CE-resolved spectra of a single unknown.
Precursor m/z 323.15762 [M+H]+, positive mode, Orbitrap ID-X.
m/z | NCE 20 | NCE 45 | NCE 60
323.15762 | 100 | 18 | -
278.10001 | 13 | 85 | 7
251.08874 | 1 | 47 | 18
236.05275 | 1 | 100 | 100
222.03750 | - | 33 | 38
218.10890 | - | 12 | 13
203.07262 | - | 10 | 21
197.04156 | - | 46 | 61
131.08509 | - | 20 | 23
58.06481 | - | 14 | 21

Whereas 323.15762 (C20H23N2S+) is the most intense fragment under gentle conditions, 236.05275 (C15H10NS+) prevails under harsh ones.
formula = C20H22N2S
smiles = CN(C)CCCC1c2ccccc2Sc2ccccc2C1C#N
